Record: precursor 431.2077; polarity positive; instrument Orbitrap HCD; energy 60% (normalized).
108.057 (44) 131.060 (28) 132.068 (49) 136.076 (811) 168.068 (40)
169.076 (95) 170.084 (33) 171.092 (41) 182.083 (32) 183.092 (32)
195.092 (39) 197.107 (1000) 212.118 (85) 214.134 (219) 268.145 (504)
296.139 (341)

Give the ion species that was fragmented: [M+H]+. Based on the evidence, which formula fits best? C25H26N4O3. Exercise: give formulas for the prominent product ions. 296.139 C17H18N3O2+, 268.145 C16H18N3O+, 214.134 C13H16N3+, 212.118 C13H14N3+, 197.107 C13H13N2+, 169.076 C11H9N2+, 136.076 C8H10NO+, 132.068 C8H8N2+. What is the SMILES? COc1cccc(N2CC(C(=O)N3CCC(c4ccc5cccnc5n4)CC3)CC2=O)c1.
